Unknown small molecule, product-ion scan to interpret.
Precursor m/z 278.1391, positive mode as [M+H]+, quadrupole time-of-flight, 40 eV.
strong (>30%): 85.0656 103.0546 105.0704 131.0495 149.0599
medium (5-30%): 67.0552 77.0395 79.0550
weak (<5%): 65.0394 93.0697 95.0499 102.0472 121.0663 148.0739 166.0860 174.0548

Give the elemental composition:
C15H19NO4
Moieties:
carboxylic acid, amide, benzene ring
Annotation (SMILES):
CC1CCC(C(=O)NCCc2ccc(C(=O)O)cc2)O1
Best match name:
4-{2-[(5-methyloxolan-2-yl)formamido]ethyl}benzoic acid
